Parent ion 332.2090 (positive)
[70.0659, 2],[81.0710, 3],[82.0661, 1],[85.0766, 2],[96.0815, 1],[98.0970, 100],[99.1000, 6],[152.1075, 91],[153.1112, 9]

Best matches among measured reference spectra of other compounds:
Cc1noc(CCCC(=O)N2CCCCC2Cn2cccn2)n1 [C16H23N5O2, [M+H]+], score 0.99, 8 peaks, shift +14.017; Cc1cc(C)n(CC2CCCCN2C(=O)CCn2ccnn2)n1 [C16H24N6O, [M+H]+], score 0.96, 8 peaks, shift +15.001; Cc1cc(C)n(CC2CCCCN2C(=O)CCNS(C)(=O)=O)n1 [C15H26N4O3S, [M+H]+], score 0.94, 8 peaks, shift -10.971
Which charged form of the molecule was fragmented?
[M+H]+
Neutral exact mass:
331.2008
Which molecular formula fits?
C17H25N5O2
Composition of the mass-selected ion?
C17H26N5O2+
Degree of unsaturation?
8
Library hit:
3-(3-propyl-1,2,4-oxadiazol-5-yl)-1-{2-[(1H-pyrazol-1-yl)methyl]piperidin-1-yl}propan-1-one
SMILES:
C(CC(=O)N1CCCCC1Cn1cccn1)c1nc(CCC)no1
Instrument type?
Bruker timsTOF Pro 2
Energy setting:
60 eV
CCS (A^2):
176.6
